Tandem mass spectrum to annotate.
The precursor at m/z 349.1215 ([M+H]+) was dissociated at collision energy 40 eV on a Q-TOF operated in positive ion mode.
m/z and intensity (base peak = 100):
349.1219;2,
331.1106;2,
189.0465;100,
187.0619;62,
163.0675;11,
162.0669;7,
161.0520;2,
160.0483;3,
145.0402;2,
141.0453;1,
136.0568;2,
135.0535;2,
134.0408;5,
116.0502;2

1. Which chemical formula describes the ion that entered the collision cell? C18H14FN6O+
2. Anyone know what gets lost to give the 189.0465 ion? C8H8N4
3. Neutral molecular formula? C18H13FN6O
4. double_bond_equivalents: 15
5. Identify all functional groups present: amide, benzene ring, pyrazole, aryl fluoride
6. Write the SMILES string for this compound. O=C(Nc1ccc(-c2nnc[nH]2)cc1)c1ccn(-c2ccccc2F)n1
